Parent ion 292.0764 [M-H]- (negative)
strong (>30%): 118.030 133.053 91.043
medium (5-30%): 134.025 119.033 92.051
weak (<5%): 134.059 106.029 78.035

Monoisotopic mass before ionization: 293.0834. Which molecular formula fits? C13H15N3O3S. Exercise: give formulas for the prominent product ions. 133.053 C8H7NO-; 118.030 C7H4NO-; 92.051 C6H6N-; 91.043 C6H5N-; 78.035 C5H4N-. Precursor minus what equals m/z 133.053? C5H7N2O2S. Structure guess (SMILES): CC(=O)Nc1ccc(S(=O)(=O)N(CC#N)C2CC2)cc1. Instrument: Bruker timsTOF Pro 2. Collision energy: 60 eV. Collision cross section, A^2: 165.5.
